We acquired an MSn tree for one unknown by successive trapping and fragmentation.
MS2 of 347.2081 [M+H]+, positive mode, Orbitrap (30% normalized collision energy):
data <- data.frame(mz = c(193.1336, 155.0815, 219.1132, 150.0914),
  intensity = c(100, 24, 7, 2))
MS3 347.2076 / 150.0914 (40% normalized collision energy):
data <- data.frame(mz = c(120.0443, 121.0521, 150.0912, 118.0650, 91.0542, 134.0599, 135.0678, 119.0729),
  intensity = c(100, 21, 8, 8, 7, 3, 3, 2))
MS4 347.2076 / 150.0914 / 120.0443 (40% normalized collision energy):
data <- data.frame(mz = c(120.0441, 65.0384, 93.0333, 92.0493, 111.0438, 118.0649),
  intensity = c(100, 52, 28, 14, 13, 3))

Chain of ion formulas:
C18H27N4O3+, minus C9H15N3O2 gives C9H12NO+, minus C2H6 gives C7H6NO+
Formula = C18H26N4O3
Smiles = COc1ccccc1N1CCN(C(=O)NC2CCCCNC2=O)CC1
